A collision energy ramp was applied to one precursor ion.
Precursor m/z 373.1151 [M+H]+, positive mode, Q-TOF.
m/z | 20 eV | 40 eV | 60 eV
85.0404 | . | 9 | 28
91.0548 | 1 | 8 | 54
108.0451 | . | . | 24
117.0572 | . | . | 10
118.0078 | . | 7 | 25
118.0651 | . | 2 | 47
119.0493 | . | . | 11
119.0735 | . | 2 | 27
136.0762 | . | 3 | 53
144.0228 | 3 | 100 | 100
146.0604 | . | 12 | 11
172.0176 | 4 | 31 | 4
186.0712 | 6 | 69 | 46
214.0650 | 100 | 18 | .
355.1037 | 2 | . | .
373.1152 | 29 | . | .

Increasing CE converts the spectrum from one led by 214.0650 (C8H12N3O2S+) to one led by 144.0228 (C4H6N3OS+).
FRAGMENTS	214.0650 C8H12N3O2S+; 172.0176 C5H6N3O2S+; 146.0604 C9H8NO+; 144.0228 C4H6N3OS+; 136.0762 C8H10NO+; 118.0651 C8H8N+; 118.0078 C2H4N3OS+
FORMULA	C15H18F2N4O3S
SMILES	CCCn1c(O)nnc1SC(C)C(=O)Nc1ccc(OC(F)F)cc1
NAME	N-[4-(difluoromethoxy)phenyl]-2-[(5-hydroxy-4-propyl-4H-1,2,4-triazol-3-yl)sulfanyl]propanamide
